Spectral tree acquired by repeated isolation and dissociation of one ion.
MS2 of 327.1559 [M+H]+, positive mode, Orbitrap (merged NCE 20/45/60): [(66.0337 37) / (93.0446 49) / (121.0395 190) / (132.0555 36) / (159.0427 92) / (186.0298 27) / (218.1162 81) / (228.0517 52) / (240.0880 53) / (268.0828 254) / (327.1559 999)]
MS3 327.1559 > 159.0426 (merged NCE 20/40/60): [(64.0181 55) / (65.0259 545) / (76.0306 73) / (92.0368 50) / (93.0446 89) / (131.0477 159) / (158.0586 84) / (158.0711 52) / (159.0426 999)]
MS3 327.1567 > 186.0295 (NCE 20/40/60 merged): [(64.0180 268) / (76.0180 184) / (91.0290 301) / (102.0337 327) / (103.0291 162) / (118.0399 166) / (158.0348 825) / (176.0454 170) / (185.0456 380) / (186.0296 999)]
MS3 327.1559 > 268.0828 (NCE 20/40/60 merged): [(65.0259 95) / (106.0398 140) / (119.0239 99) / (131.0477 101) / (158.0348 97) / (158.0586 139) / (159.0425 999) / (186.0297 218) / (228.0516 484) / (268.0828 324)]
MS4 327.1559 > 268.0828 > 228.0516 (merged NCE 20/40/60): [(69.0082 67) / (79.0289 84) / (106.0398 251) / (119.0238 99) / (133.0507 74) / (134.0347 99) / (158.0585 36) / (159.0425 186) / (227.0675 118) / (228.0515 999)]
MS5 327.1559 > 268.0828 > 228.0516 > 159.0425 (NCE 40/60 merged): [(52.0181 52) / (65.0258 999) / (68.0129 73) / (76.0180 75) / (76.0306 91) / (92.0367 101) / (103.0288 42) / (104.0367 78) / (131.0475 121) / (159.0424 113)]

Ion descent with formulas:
C16H19N6O2+ -(C8H14N3O)-> C8H5N3O+
C16H19N6O2+ -(C3H9N)-> C13H10N5O2+ -(C3H4)-> C10H6N5O2+ -(C2HN2O)-> C8H5N3O+
formula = C16H18N6O2
name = 2-[7-(3-CYCLOPROPYL-1,2,4-OXADIAZOL-5-YL)-[1,2,4]TRIAZOLO[4,3-A]PYRIDIN-3-YL]-N-(PROPAN-2-YL)ACETAMIDE
smiles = CC(C)NC(=O)Cc1nnc2cc(-c3nc(C4CC4)no3)ccn12
